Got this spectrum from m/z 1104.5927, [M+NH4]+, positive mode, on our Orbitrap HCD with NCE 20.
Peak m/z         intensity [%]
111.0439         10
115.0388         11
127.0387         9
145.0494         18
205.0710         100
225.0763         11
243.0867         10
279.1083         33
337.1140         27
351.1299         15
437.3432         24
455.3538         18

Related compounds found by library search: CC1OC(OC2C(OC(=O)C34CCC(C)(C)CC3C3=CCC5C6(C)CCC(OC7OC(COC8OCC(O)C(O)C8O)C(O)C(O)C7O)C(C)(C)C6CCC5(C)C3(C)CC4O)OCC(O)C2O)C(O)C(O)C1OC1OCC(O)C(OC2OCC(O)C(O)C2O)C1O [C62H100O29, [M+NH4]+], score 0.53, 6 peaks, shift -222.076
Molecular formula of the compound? C54H86O22
What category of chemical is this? Terpene glycosides
Elucidated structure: CC(=O)OC1C(O)COC(OC2C(C)OC(OC3C(OC4C(OC5CCC6(C)C(CCC7(C)C6CC=C6C8CC(C)(C)CCC8(C(=O)O)CCC67C)C5(C)CO)OC(CO)C(O)C4O)OCC(O)C3O)C(O)C2O)C1O
